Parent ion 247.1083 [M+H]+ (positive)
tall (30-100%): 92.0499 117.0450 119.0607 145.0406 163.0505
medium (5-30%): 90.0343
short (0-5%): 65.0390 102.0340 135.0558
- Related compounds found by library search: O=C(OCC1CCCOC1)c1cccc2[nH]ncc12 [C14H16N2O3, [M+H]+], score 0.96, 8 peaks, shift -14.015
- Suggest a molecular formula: C13H14N2O3
- Determine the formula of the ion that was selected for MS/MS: C13H15N2O3+
- Which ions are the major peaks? 163.0505 C8H7N2O2+, 145.0406 C8H5N2O+, 119.0607 C7H7N2+, 117.0450 C7H5N2+, 65.0390 C5H5+
- Can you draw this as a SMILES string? c1n[nH]c2cccc(C(=O)OCC3CCOC3)c12
- Library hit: (oxolan-3-yl)methyl 1H-indazole-4-carboxylate
- Instrument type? Bruker timsTOF Pro 2
- Collision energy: 40 eV
- Collision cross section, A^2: 157.9
